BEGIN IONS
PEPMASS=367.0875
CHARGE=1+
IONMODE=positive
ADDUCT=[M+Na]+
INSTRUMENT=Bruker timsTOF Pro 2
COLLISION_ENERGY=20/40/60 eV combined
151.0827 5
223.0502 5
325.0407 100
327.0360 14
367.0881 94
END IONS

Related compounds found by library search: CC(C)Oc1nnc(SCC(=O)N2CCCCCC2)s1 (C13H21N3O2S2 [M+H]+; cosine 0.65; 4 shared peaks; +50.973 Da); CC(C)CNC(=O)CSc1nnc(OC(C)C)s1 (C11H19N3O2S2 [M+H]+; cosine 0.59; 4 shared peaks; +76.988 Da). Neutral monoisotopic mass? 344.0977. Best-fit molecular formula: C13H20N4O3S2. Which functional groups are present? amide; thioether; pyrrolidine. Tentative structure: CC(C)Oc1nnc(SCC(=O)NCC(=O)N2CCCC2)s1. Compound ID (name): N-[2-oxo-2-(pyrrolidin-1-yl)ethyl]-2-{[5-(propan-2-yloxy)-1,3,4-thiadiazol-2-yl]sulfanyl}acetamide.
